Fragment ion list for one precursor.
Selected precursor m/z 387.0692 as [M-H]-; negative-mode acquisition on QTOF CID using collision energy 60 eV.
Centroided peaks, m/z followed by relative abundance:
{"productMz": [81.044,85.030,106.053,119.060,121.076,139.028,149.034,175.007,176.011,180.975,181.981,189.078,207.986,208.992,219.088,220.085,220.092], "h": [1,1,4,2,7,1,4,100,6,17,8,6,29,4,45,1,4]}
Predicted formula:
C18H17ClN4O2S
In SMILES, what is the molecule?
c1cc(Cl)ccc1-c1cnc(NC(=O)C2CCOC2c2ccnn2C)s1
